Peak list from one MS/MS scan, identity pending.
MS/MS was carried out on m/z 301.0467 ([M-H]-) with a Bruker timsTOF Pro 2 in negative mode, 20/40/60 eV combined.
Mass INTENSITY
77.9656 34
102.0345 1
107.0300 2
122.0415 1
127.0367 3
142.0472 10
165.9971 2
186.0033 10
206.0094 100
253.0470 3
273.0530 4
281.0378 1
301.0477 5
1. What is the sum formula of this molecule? C12H12F2N2O3S
2. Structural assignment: Fc1c(S(=O)(=O)NCCc2cnoc2)ccc(C)c1F
